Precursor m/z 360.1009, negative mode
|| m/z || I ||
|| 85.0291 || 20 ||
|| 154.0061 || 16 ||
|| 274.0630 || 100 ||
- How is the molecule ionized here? [M-H]-
- Formula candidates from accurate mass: C19H20ClNO4 (+0.3 ppm), C10H16FN9O3S (+0.3 ppm), C13H15N9O2S (+3.4 ppm); 46 CHNOPSFCl formulas within 5 ppm
- Which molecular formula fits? C19H20ClNO4
- How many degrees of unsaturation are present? 10
- Compound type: Phenoxyacetic acid derivatives
- Which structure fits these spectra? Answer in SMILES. CC(C)(Oc1ccc(CCNC(=O)c2ccc(Cl)cc2)cc1)C(=O)O
- Name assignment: bezafibrate
- Instrument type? Orbitrap ID-X
- Energy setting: NCE 30
